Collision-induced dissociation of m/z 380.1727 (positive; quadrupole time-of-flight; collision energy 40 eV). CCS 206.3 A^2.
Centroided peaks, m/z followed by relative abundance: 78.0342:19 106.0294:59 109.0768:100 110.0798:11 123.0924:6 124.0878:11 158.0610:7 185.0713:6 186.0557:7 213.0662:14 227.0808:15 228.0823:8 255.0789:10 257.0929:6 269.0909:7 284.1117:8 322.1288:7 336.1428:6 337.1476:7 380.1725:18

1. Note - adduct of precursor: [M+H]+
2. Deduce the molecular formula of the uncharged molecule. C20H21N5O3
3. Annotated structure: Cc1cc(-c2cc(C(=O)Nc3c(C)nn(C)c3C)c3c(C)noc3n2)c(C)o1
